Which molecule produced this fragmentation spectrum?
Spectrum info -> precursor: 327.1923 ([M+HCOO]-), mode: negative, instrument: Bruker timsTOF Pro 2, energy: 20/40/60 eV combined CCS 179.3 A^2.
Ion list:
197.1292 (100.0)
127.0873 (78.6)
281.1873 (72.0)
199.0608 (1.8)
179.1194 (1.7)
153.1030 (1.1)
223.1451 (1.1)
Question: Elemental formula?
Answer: C15H26N2O3
Question: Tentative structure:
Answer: C1C(NC(=O)C2CCCCN2C(=O)CCC)CC1(C)O
